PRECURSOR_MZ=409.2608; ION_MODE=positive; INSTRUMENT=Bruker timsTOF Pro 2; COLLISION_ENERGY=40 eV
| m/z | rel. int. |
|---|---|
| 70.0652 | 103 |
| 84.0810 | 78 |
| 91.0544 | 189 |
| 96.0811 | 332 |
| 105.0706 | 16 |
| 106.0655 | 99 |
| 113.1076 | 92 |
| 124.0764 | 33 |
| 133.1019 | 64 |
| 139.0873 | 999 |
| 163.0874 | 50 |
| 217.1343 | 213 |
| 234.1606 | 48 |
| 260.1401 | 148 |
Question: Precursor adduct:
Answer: [M+H]+
Question: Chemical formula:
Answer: C24H32N4O2
Question: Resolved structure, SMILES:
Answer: CC(C)C(NC(=O)NC1CCN(CC(=O)Nc2ccccc2)CC1)c1ccccc1
